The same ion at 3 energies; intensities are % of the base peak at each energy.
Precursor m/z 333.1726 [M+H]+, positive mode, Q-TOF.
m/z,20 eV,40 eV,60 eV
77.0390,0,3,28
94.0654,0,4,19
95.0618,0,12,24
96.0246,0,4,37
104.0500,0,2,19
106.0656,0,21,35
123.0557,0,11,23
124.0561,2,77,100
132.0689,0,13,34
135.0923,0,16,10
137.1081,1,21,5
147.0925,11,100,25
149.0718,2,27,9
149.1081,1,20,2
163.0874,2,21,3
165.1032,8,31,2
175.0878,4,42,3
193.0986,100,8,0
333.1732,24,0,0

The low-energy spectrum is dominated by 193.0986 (C10H13N2O2+), the high-energy spectrum by 124.0561 (C7H7FN+).
1. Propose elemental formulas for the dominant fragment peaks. 193.0986 C10H13N2O2+; 124.0561 C7H7FN+; 123.0557 C6H7N2O+; 106.0656 C7H8N+; 104.0500 C7H6N+; 96.0246 C5H3FN+
2. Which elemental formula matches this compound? C17H21FN4O2
3. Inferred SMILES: CC(NC(=O)c1cn(C)nc1C1CCOCC1)c1cncc(F)c1
